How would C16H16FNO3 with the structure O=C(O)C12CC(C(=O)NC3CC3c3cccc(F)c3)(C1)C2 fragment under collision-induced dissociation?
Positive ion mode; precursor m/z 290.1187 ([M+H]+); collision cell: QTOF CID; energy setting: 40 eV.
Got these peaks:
major, > 30 %: [83.0484 [C5H7O+] 109.0447 [C7H6F+] 115.0543 [C9H7+] 133.0449 [C9H6F+] 135.0606 [C9H8F+]]
moderate, 5–30 %: [65.0380 [C5H5+] 67.0533 [C5H7+] 93.0336 [C6H5O+] 95.0485 [C6H7O+] 111.0429 [C6H7O2+] 152.0867 [C9H11FN+] 160.0566 [C10H7FN+]]
Ion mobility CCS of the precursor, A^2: 170.8
